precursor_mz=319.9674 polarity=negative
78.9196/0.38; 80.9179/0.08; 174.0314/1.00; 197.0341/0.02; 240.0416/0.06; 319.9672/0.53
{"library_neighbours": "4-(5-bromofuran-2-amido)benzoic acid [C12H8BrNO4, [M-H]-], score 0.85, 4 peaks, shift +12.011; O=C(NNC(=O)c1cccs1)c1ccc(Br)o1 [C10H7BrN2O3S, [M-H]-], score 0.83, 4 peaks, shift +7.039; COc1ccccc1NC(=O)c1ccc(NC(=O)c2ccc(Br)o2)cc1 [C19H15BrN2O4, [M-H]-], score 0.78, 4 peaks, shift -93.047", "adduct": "[M-H]-", "neutral_mass": "320.9749", "formula": "C12H8BrN3O3", "diagnostic_ions": "78.9196 = bromide", "name": "5-bromo-N-(2-oxo-1,3-dihydrobenzimidazol-5-yl)furan-2-carboxamide", "smiles": "O=C(Nc1ccc2[nH]c(=O)[nH]c2c1)c1ccc(Br)o1", "instrument": "Bruker timsTOF Pro 2", "collision_energy": "20 eV", "ccs": "166.3"}
